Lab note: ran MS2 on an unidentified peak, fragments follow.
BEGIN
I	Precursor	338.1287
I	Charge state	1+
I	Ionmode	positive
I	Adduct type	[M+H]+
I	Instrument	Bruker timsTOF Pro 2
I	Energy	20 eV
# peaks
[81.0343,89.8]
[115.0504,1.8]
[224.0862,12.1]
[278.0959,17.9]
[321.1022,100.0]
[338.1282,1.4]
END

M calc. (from [M+H]+): 338.1287 - 1.0073 = 337.1214 Da
Elemental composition C14H19N5O3S (+1.7 ppm, RDBE 8), picked from 62 formulas within 10 ppm.
Working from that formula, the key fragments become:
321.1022 C14H17N4O3S+, loss of ammonia (H3N)
278.0959 C13H16N3O2S+, loss of CH4N2O
224.0862 C10H14N3OS+, loss of C4H6N2O2
81.0343 C5H5O+, loss of C9H15N5O2S
Cleaved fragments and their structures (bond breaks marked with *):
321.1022 *C(=O)NC(=O)CCSc1nnc(C(C)C)n1Cc1ccco1
278.0959 *C(=O)CCSc1nnc(C(C)C)n1Cc1ccco1
224.0862 *Sc1nnc(C(C)C)n1Cc1ccco1
81.0343 *Cc1ccco1
Result: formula C14H19N5O3S, SMILES CC(C)c1nnc(SCCC(=O)NC(N)=O)n1Cc1ccco1
